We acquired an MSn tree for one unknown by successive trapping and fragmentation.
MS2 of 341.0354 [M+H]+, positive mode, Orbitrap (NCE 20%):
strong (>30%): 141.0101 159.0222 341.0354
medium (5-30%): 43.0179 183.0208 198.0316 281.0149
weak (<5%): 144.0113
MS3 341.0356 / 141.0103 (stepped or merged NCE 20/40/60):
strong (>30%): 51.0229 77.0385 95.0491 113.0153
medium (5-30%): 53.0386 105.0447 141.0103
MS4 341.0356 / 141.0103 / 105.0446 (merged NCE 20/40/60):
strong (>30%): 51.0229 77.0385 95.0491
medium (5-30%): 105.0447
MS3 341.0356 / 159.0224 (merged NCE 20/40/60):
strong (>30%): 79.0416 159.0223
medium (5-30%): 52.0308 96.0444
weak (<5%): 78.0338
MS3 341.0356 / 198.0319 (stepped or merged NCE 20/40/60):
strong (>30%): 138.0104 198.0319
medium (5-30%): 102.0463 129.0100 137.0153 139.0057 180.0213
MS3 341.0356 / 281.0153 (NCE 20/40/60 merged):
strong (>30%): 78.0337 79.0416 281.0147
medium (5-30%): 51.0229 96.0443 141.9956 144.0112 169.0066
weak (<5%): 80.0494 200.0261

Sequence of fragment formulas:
C14H14ClN2O4S+, minus C9H7ClO2 gives C5H7N2O2S+
C14H14ClN2O4S+, minus C5H5NO2S gives C9H9ClNO2+
C14H14ClN2O4S+, minus C2H4O2 gives C12H10ClN2O2S+
Candidate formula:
C14H13ClN2O4S
Enter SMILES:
O=C(O)CC(NS(=O)(=O)c1cccnc1)c1cccc(Cl)c1
